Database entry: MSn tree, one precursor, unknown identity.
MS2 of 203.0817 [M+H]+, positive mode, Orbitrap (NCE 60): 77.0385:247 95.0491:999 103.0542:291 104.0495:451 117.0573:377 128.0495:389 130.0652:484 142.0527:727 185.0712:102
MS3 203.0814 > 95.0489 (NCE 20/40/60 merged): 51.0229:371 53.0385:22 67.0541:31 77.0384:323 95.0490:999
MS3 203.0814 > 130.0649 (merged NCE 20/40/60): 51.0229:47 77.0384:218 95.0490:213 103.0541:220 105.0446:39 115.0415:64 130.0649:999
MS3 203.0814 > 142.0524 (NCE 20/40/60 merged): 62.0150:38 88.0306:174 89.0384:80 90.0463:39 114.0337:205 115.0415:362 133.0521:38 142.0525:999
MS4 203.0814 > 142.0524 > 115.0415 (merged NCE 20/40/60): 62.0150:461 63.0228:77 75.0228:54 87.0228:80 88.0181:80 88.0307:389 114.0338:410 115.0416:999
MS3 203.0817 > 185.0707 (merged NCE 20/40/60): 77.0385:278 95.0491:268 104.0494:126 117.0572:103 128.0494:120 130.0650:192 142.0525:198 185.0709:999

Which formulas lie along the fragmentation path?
C11H11N2O2+ -(C2H5O2)-> C9H6N2+ -(CHN)-> C8H5N+
C11H11N2O2+ -(H2O)-> C11H9N2O+
Elemental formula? C11H10N2O2. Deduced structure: Cc1cn(-c2ccccc2)nc1C(=O)O.
